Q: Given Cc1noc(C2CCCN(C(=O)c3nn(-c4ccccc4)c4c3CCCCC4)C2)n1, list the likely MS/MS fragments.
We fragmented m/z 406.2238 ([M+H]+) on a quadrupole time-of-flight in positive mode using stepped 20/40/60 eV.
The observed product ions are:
strong (>30%): 239.1184 406.2250
medium (5-30%): 211.1232 195.0924
weak (<5%): 196.0987 182.0866 194.0951 183.0917 209.1075
CCS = 196.7
